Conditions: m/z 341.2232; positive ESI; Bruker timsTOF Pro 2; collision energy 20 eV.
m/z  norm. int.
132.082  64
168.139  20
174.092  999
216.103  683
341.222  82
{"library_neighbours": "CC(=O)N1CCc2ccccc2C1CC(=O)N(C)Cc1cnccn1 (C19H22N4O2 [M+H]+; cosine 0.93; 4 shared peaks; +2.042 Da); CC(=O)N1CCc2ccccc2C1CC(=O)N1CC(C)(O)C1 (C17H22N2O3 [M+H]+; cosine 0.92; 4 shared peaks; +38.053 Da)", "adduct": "[M+H]+", "neutral_mass": "340.2151", "candidate_formulas": "C21H28N2O2 (+2.5 ppm), C18H32ClF3 (+4.3 ppm), C13H33ClN6S (-4.9 ppm), C18H29F5 (-8.9 ppm), C19H27F3N2 (+9.7 ppm); 30 CHNOPSFCl formulas within 10 ppm", "formula": "C21H28N2O2", "smiles": "O=C(C)N1CCc2ccccc2C1CC(=O)N(C1CCCC1)C1CC1"}
